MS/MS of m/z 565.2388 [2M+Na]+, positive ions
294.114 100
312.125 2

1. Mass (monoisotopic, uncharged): 271.1242
2. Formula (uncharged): C13H21NO3S
3. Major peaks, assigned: 294.114 C13H21NNaO3S+
4. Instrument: Bruker timsTOF Pro 2
5. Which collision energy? 20 eV
6. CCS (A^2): 238.3
